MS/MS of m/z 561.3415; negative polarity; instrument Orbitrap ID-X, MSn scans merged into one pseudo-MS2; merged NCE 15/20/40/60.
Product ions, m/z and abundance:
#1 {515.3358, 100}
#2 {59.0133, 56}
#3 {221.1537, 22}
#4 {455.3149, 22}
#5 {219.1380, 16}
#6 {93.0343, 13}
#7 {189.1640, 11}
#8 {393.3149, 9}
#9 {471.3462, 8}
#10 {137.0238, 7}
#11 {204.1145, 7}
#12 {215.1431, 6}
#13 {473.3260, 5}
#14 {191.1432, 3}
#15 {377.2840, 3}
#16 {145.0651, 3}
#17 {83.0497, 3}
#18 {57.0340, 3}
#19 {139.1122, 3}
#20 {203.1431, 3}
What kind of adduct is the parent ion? [M+HCOO]-. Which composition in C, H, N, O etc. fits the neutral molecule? C31H48O6. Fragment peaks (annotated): 515.3358 C31H47O6-, 455.3149 C29H43O4-, 221.1537 C14H21O2-, 219.1380 C14H19O2-, 59.0133 C2H3O2-. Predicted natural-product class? Terpenoids / Triterpenoids. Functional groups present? carboxylic acid, ester, alcohol, steroid-type tetracycle, prenyl. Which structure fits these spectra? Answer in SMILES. C(C)(C)=CCCC(C(=O)O)=C1C(OC(C)=O)CC2(C)C1CC(O)C1C3(C)CCC(O)C(C)C3CCC12C. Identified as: fusidic acid. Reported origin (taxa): Escherichia coli.
